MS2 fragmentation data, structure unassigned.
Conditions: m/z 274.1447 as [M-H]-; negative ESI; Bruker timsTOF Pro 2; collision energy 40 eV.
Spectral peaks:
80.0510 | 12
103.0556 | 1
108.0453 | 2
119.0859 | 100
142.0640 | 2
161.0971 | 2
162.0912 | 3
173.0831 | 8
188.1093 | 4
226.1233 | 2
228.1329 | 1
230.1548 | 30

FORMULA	C16H21NO3
SMILES	CC(C)c1cccc(C(=O)NC(CC2CC2)C(=O)O)c1
